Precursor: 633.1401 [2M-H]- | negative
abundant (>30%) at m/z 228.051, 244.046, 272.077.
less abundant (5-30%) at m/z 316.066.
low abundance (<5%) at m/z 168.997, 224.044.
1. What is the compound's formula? C13H16FNO5S
2. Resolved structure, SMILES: CCOc1ccc(S(=O)(=O)N2CCC(F)C2)cc1C(=O)O
3. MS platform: Bruker timsTOF Pro 2
4. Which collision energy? 40 eV
5. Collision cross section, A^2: 223.5
